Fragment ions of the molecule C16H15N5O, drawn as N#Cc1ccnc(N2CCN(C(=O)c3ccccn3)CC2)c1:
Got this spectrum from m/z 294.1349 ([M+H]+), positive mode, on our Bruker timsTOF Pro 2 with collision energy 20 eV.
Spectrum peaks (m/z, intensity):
strong (>30%): 149.072 294.135
medium (5-30%): 78.034 106.029 146.072 251.093 276.125
CCS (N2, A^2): 164.8
